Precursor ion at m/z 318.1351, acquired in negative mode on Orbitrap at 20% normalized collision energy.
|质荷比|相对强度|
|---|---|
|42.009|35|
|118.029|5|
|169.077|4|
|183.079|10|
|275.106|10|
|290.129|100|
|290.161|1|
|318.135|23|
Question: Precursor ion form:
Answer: [M-H]-
Question: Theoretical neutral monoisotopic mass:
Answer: 319.1433
Question: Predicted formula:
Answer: C18H17N5O
Question: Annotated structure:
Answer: COc1ccc(-n2nnnc2-c2c[nH]c3c(C)c(C)ccc23)cc1
